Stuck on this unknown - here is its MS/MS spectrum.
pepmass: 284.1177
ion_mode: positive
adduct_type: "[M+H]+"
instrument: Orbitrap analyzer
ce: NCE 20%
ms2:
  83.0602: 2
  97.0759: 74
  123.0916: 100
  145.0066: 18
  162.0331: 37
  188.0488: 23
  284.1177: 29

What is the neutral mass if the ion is [M+H]+? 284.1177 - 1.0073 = 283.1104 Da.
The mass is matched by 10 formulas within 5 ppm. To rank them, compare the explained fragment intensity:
C11H17N5O2S +0.5 ppm, 100%
C8H18FN5O3S -3.6 ppm, 100%
C9H11F2N9 -0.4 ppm, 93%
C11H14F5N3 -1.3 ppm, 69%
C19H13N3 -1.9 ppm, 69%
Tie-break: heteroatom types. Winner C11H17N5O2S (+0.5 ppm, RDBE 6); runner-up C8H18FN5O3S needs more element kinds.
Subformula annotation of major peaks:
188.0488 C6H10N3O2S+, loss of C5H8N2
162.0331 C4H8N3O2S+, loss of C7H10N2
145.0066 C4H5N2O2S+, loss of C7H13N3
123.0916 C7H11N2+, loss of C4H7N3O2S
97.0759 C5H9N2+, loss of C6H9N3O2S
Note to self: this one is Cc1c(C(C)NS(=O)(=O)c2cnn(C)c2)cnn1C, C11H17N5O2S.
Stereoisomers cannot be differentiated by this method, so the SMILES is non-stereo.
